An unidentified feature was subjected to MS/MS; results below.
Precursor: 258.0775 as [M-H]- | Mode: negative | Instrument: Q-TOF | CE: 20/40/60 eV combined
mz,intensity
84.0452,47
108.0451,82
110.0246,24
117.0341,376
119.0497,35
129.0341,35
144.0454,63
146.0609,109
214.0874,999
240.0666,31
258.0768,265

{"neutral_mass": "259.0845", "precursor_ion": "C14H12NO4-", "formula": "C14H13NO4", "groups": "carboxylic acid; amide; benzene ring; furan", "smiles": "O=C(O)C1CC1C(=O)NCc1cc2ccccc2o1"}
